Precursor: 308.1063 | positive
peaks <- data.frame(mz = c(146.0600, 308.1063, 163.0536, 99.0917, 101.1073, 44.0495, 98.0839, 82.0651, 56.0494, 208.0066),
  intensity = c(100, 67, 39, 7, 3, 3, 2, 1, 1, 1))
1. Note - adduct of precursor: [M+H]+
2. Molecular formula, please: C14H17N3O3S
3. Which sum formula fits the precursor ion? C14H18N3O3S+
4. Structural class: Isoquinolones and derivatives
5. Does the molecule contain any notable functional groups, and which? secondary amine, sulfonamide, benzene ring, pyridine
6. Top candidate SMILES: O=c1[nH]ccc2c(S(=O)(=O)N3CCCNCC3)cccc12
7. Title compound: Hydroxyfasudil
8. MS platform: Orbitrap ID-X
9. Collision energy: NCE 20%
